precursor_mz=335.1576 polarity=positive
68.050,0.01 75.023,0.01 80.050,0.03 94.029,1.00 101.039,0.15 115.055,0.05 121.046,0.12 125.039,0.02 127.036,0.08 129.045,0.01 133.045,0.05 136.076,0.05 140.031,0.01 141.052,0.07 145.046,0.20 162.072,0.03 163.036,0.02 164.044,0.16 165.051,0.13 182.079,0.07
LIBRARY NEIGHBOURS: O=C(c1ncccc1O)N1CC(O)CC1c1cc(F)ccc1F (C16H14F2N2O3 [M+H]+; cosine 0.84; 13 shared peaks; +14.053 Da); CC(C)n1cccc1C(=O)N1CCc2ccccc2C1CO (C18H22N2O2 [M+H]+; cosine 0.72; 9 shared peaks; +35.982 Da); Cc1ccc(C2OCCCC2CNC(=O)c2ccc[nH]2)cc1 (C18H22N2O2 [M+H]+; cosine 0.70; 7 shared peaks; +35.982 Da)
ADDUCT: [M+H]+
CANDIDATE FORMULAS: C12H26Cl2F2N4 (+0.2 ppm), C11H20F2N8S (+1.1 ppm), C18H20F2N2O2 (+3.1 ppm), C8H18F4N8O2 (+4.3 ppm), C9H22N10S2 (+9.8 ppm); 50 CHNOPSFCl formulas within 10 ppm
FORMULA: C18H20F2N2O2
SMILES: CC(C)n1cccc1C(=O)N1CC(O)CC1c1cc(F)ccc1F
NAME: 5-(2,5-difluorophenyl)-1-[1-(propan-2-yl)-1H-pyrrole-2-carbonyl]pyrrolidin-3-ol
INSTRUMENT: Bruker timsTOF Pro 2
COLLISION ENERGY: 60 eV
CCS: 172.4
